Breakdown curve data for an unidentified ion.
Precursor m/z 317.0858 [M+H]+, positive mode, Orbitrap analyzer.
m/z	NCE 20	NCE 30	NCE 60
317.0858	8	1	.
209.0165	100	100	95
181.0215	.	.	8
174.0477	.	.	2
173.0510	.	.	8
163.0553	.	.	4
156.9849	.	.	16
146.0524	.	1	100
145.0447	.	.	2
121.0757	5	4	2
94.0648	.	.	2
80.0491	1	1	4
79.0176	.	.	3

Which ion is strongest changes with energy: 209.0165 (C11H7ClFO+) at the low end, 146.0524 (C10H7F+) at the high end.
Question: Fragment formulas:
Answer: 209.0165 C11H7ClFO+; 146.0524 C10H7F+
Question: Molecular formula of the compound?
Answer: C17H14ClFN2O
Question: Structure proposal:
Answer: c1cc(-c2ccc(CNCc3ccncc3)o2)cc(Cl)c1F
Question: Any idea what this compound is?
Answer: 1-[5-(3-chloro-4-fluorophenyl)furan-2-yl]-N-(pyridin-4-ylmethyl)methanamine
